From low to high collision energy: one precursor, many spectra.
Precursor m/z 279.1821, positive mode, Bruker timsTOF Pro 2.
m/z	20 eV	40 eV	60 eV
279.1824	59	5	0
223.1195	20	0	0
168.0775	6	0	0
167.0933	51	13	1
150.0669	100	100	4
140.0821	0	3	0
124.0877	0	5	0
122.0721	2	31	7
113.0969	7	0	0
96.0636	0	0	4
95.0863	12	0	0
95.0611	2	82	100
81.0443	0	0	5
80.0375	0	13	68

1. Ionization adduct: [M+H]+
2. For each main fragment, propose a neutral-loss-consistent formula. 223.1195 C10H15N4O2+; 167.0933 C7H11N4O+; 150.0669 C7H8N3O+; 122.0721 C6H8N3+; 95.0863 C7H11+; 80.0375 C4H4N2+
3. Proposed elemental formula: C14H22N4O2
4. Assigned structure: CN(C)c1cnc(C(=O)NC2CCOC(C)(C)C2)cn1
